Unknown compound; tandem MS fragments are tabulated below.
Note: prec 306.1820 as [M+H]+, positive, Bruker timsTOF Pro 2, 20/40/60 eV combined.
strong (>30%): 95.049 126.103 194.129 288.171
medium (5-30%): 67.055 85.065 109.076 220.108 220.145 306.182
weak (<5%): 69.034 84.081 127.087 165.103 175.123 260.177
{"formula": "C16H23N3O3", "rdbe": "7", "smiles": "O=C(N1CCCC(c2noc(C3CC3)n2)C1)C1(O)CCCC1"}
